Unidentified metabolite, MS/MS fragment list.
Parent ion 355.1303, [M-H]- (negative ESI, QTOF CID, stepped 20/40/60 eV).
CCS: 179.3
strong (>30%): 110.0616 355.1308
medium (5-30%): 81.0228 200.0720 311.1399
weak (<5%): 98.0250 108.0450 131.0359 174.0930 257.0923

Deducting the [M-H]- adduct from the precursor gives 355.1303 + 1.0073 = 356.1376 Da.
Q: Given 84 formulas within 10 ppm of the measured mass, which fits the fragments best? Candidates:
C19H20N2O5 +1.0 ppm, 100%
C14H21ClN6O3 +3.4 ppm, 100%
C13H21N6O4P +3.9 ppm, 100%
Coverage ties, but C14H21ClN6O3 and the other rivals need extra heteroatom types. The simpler C19H20N2O5 is right (+1.0 ppm; RDBE 11).
MS2 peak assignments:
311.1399 C18H19N2O3-, loss of carbon dioxide (CO2)
200.0720 C12H10NO2-, loss of C7H9NO3
110.0616 C6H8NO-, loss of C13H11NO4
Record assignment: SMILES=Cc1oc(CNC(=O)Cc2ccc(N3CCCC3=O)cc2)cc1C(=O)O; formula=C19H20N2O5
